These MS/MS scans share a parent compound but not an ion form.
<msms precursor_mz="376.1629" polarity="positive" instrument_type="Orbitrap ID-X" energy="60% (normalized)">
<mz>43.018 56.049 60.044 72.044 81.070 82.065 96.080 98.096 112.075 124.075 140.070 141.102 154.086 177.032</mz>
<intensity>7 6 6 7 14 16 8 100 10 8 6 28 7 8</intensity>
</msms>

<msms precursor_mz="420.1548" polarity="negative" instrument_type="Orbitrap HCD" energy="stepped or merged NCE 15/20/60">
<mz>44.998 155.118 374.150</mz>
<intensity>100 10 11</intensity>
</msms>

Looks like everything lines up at 375.1556 from 376.1629 as [M+H]+, 375.1566 from 420.1548 as [M+HCOO]- neutral.
FORMULA: C17H21F4N3O2
FRAGMENTS: from the [M+H]+ precursor, 141.102 C7H13N2O+, 112.075 C6H10NO+, 98.096 C6H12N+, 82.065 C5H8N+, 81.070 C6H9+
SMILES: CC(=O)NCC1CCN(C(=O)NCc2ccc(F)cc2C(F)(F)F)CC1
